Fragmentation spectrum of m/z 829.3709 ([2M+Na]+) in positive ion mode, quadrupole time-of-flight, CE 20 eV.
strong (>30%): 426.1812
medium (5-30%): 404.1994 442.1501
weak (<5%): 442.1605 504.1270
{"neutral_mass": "403.1907", "formula": "C21H26FN3O4"}
